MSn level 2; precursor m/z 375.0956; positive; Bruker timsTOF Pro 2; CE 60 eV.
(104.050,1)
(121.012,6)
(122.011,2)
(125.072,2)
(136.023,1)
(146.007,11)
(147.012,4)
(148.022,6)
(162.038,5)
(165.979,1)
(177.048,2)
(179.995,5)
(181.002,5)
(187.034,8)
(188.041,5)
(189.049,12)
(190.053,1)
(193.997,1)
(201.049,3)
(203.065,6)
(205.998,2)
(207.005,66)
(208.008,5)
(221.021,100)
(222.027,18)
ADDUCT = [M+H]+
FORMULA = C17H18N4O2S2
FRAGMENTS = 221.021 C10H9N2S2+; 207.005 C9H7N2S2+; 189.049 C10H9N2S+; 187.034 C10H7N2S+; 146.007 C8H4NS+
GROUPS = thioether, thiophene, pyrimidine
SMILES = Cc1nc(SCc2cc(=O)n(C)c(=O)n2C)c2c3c(sc2n1)CCC3
